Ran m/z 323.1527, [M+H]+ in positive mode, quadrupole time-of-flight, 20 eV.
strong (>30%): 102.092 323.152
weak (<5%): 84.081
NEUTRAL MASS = 322.1448
FORMULA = C17H23ClN2O2
FRAGMENTS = 102.092 C5H12NO+, 84.081 C5H10N+
SMILES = O=C(NC1CCC(c2cccc(Cl)c2)C1)N1CCCC1CO
